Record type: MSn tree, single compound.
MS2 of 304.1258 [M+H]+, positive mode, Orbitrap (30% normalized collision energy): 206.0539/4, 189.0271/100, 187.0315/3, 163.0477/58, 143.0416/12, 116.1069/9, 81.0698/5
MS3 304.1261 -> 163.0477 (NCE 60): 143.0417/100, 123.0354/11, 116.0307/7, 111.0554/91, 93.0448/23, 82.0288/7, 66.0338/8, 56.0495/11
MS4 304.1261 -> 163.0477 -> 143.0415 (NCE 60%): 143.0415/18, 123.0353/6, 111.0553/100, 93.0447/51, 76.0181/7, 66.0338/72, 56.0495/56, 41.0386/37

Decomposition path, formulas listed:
C13H17F3N3O2+ -(C7H11NO2)-> C6H6F3N2+ -(FH)-> C6H5F2N2+
Formula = C13H16F3N3O2
Smiles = O=C(Nc1ccc(C(F)(F)F)nc1)NC1(CO)CCCC1
Name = 3-[1-(hydroxymethyl)cyclopentyl]-1-[6-(trifluoromethyl)pyridin-3-yl]urea
